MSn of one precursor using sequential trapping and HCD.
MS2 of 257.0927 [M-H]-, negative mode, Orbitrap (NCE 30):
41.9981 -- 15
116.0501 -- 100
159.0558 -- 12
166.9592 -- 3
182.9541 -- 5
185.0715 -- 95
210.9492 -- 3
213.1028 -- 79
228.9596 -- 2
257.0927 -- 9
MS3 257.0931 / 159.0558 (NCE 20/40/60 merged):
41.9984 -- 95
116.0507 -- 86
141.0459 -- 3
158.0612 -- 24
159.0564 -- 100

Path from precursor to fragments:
C14H13N2O3-, minus C5H6O2 gives C9H7N2O-
So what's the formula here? C14H14N2O3
Give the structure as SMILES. O=C(NC1(C(=O)O)CCC1)c1cc2ccccc2[nH]1
